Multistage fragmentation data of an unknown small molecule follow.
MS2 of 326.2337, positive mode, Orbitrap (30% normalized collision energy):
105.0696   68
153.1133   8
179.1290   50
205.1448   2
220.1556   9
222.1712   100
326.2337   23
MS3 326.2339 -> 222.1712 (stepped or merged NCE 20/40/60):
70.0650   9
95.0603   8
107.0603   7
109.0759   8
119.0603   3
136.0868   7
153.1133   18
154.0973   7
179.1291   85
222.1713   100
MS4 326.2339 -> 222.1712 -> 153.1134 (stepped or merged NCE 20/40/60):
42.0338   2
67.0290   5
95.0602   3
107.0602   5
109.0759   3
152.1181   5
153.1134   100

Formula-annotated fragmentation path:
C19H28N5+ -(C8H8)-> C11H20N5+ -(C4H7N)-> C7H13N4+
ADDUCT	[M+H]+
FORMULA	C19H27N5
SMILES	Cc1cc(N(C)C)nc(N2CCN(C(C)c3ccccc3)CC2)n1
